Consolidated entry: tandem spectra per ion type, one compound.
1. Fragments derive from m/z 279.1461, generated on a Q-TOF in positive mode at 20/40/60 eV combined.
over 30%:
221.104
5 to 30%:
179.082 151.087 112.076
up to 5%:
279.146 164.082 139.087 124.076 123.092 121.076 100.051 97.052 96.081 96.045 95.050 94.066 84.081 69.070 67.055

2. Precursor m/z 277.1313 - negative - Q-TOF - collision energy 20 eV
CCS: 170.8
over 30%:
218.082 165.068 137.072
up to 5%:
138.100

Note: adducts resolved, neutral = 278.1388 from 279.1461 as [M+H]+; 278.1386 from 277.1313 as [M-H]-.
{"formula": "C13H18N4O3", "fragments": "from the [M-H]- precursor, 137.072 C7H9N2O-", "smiles": "COC(C)c1noc(Cn2cnc(C(C)C)cc2=O)n1"}
